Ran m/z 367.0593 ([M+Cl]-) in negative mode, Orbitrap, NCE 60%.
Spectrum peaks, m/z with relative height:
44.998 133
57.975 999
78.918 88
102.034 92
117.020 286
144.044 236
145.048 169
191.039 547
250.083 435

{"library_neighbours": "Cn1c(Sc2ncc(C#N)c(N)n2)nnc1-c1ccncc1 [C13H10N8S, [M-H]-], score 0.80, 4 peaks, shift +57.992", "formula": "C13H12F4N4O2", "precursor_ion": "C13H12ClF4N4O2-", "fragments": "191.039 C5H5F2N4O2-, 102.034 C7H4N-", "smiles": "Cn1c(C(F)(F)F)nn(CC(=O)NCc2ccc(F)cc2)c1=O"}
